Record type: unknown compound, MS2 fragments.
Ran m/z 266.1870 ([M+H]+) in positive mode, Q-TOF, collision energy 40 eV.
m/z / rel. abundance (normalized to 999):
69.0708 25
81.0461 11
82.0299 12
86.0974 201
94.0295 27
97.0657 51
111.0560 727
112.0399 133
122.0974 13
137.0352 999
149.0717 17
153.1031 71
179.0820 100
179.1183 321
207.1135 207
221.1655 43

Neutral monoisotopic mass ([M+H]+): 266.1870 - 1.0073 = 265.1797 Da
Against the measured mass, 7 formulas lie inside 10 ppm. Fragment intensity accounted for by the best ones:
C7H23N9S 0.0 ppm, 18%
C11H24FN3O3 -1.7 ppm, 8%
C14H23N3O2 +2.6 ppm, 99%
C9H24ClN7 +5.9 ppm, 64%
C7H20FN9O +8.4 ppm, 36%
Discriminating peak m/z 111.0560: C14H23N3O2 explains as C5H7N2O+; C9H24ClN7 has no candidate.
C14H23N3O2 (+2.6 ppm, RDBE 5) gives the best fit to the product ions.
Interpreting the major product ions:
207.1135 C11H15N2O2+, loss of C3H9N
179.1183 C10H15N2O+, loss of C4H9NO
137.0352 C6H5N2O2+, loss of C8H19N
111.0560 C5H7N2O+, loss of C9H17NO
86.0974 C5H12N+, loss of C9H12N2O2
Give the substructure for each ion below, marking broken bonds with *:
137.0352 *Oc1cncc(NC(*)=O)c1
86.0974 *C(C)(N)CCC
The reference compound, CC(N)(CCC)C(=O)Nc1cncc(OCCC)c1, has the formula C14H23N3O2.
